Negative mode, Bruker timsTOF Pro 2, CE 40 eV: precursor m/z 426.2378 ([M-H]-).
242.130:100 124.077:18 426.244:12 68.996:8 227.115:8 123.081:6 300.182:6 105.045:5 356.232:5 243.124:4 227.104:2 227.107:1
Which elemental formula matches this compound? C22H32F3N3O2
Translate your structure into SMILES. C(F)(F)(F)C(NC(=O)C1CCC(NC(=O)CC2CCCCC2)CC1)c1ccn(C)c1
